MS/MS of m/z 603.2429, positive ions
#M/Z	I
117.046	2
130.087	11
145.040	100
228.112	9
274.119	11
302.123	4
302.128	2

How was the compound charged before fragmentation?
[2M+H]+
Neutral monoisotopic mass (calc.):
301.1175
Determine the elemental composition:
C14H15N5O3
What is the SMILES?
CC1(C(=O)O)CCN(C(=O)c2ccc(-n3cnnn3)cc2)C1
Instrument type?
Bruker timsTOF Pro 2
CE:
40 eV
CCS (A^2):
229.1
